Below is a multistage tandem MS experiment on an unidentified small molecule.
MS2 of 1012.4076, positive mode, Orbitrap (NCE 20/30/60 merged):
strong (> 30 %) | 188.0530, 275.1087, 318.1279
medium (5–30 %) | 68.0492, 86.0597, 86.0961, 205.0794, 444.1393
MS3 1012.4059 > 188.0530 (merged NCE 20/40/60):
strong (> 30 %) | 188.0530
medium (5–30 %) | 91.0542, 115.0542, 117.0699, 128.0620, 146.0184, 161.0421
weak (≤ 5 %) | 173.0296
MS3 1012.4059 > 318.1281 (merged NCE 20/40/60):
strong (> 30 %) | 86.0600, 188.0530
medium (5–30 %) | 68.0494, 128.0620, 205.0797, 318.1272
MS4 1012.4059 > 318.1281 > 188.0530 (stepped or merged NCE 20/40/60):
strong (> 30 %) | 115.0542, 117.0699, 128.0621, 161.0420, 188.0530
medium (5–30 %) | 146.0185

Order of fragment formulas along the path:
C50H63ClN11O6S2+ -(C39H53ClN10O6S)-> C11H10NS+
- Adduct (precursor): [M+H]+
- Which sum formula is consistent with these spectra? C50H62ClN11O6S2
- Proposed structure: Cc1nc(Nc2ncc(C(=O)Nc3c(C)cccc3Cl)s2)cc(N2CCN(C(=O)CCCCCCC(=O)NC(C(=O)N3CC(O)CC3C(=O)NCc3ccc(-c4scnc4C)cc3)C(C)(C)C)CC2)n1
